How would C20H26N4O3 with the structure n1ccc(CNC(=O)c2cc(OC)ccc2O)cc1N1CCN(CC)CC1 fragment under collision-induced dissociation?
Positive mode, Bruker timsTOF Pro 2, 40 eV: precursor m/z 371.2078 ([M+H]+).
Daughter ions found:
strong (>30%): 150.1030 [C8H12N3+]
medium (5-30%): 121.0764 [C7H9N2+] 176.1184 [C10H14N3+] 221.1766 [C12H21N4+] 300.1342 [C16H18N3O3+]
weak (<5%): 98.0967 [C6H12N+] 178.1342 [C10H16N3+]
Collision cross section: 195.5
